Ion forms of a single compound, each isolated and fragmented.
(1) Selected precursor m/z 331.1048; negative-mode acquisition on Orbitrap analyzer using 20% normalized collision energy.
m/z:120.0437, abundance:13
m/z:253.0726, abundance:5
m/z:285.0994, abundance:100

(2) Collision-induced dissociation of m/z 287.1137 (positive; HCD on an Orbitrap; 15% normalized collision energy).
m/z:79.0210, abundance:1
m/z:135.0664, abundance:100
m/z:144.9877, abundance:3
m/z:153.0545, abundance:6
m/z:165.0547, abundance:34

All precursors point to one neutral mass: 286.1066 from 331.1048 as [M+HCOO]-; 286.1064 from 287.1137 as [M+H]+.
Write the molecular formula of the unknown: C14H14N4O3
Q: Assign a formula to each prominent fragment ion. from the [M+HCOO]- precursor, 285.0994 C14H13N4O3-; 253.0726 C13H9N4O2-; 120.0437 C5H4N4-
Connectivity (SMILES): COc1cc2c(cc1CNc1n[nH]c(C)c1C#N)OCO2
